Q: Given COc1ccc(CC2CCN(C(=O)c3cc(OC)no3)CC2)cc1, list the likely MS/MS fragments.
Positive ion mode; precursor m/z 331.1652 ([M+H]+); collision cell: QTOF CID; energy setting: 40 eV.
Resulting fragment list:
over 30%: 121.065
5 to 30%: 126.019 / 147.081 / 161.096
up to 5%: 77.039 / 91.055 / 98.025 / 160.087
